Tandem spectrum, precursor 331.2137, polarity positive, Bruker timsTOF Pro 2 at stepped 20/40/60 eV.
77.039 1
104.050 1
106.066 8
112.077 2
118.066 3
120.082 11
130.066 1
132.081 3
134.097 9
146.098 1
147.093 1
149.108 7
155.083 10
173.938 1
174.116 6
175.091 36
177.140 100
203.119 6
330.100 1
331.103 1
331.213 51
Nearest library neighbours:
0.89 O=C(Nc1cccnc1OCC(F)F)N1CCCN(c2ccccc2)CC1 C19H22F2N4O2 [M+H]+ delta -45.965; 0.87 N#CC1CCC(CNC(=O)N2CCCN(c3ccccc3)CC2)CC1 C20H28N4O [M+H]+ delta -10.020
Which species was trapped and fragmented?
[M+H]+
Chemical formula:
C18H26N4O2
Fragment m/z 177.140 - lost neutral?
C7H10N2O2
Canonical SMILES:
CC1(CNC(=O)N2CCCN(c3ccccc3)CC2)CCC(=O)N1
